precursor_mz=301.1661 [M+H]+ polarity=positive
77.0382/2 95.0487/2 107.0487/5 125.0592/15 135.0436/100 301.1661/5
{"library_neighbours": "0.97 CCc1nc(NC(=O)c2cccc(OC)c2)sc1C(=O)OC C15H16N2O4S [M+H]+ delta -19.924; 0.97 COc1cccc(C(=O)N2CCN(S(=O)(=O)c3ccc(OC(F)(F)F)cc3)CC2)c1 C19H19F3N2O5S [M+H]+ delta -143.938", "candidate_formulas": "C16H20N4O2 (+0.7 ppm), C10H26Cl2N6 (-2.6 ppm), C13H24ClF3N2 (+2.7 ppm); 13 CHNOPSFCl formulas within 5 ppm", "formula": "C16H20N4O2", "fragments": "135.0436 C8H7O2+; 107.0487 C7H7O+", "name": "7-(3-METHOXYBENZOYL)-3-(PROPAN-2-YL)-5H,6H,7H,8H-[1,2,4]TRIAZOLO[4,3-A]PYRAZINE", "smiles": "n12c(nnc1C(C)C)CN(C(=O)c1cccc(OC)c1)CC2", "instrument": "Orbitrap ID-X", "collision_energy": "NCE 45%"}
